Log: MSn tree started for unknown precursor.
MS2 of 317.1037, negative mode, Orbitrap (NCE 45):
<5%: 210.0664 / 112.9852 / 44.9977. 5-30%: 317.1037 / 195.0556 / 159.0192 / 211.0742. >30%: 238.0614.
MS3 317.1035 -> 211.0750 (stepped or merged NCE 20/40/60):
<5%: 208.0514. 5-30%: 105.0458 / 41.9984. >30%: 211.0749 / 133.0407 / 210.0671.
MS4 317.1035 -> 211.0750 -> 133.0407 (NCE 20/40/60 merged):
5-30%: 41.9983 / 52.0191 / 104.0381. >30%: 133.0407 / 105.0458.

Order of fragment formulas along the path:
C18H13N4O2- -(C6H4NO)-> C12H9N3O- -(C5H4N)-> C7H5N2O-
{"adduct": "[M-H]-", "formula": "C18H14N4O2", "smiles": "O=C(Nc1ccccc1NC(=O)c1ccncc1)c1ccncc1"}
